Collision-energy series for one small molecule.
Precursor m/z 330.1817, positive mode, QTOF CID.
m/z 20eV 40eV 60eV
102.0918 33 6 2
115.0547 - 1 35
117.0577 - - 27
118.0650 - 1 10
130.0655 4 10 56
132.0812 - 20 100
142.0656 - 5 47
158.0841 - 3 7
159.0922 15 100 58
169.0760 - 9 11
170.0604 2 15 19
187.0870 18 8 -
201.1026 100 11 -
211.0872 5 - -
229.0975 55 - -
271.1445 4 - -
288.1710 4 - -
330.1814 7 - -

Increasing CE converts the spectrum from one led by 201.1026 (C12H13N2O+) to one led by 132.0812 (C9H10N+).
Precursor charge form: [M+H]+. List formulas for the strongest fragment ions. 229.0975 C13H13N2O2+, 201.1026 C12H13N2O+, 187.0870 C11H11N2O+, 170.0604 C11H8NO+, 169.0760 C11H9N2+, 159.0922 C10H11N2+, 142.0656 C10H8N+, 132.0812 C9H10N+. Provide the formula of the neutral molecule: C18H23N3O3. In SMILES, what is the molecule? CC(=O)NC(Cc1c[nH]c2ccccc12)C(=O)NCC1CCOC1. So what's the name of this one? 2-acetamido-3-(1H-indol-3-yl)-N-[(oxolan-3-yl)methyl]propanamide.
